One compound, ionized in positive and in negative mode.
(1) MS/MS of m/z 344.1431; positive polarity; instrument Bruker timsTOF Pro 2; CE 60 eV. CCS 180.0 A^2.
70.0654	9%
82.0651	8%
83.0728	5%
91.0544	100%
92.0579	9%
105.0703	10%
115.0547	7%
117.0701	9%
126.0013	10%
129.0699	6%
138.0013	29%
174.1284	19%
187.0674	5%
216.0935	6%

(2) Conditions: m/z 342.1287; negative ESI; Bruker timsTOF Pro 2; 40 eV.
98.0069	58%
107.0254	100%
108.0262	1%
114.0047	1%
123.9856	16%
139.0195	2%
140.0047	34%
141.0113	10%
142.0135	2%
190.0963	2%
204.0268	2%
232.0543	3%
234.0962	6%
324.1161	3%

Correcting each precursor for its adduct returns 343.1358 from 344.1431 as [M+H]+, 343.1360 from 342.1287 as [M-H]-.
FORMULA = C18H21N3O2S
FRAGMENTS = from the [M+H]+ precursor, 174.1284 C12H16N+; 138.0013 C6H4NOS+; 126.0013 C5H4NOS+; 105.0703 C8H9+; 91.0544 C7H7+
SMILES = c1ccccc1CC1CCCN1CC(=O)Nc1sccc1C(N)=O
